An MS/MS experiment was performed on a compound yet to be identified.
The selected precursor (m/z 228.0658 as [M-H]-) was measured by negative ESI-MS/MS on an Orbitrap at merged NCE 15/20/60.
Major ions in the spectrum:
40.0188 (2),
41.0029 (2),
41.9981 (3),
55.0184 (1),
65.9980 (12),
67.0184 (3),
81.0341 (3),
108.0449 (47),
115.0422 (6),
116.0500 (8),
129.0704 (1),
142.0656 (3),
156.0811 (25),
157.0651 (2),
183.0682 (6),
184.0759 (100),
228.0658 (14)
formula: C13H11NO3
smiles: O=C(O)c1c(-c2ccccc2)noc1C1CC1
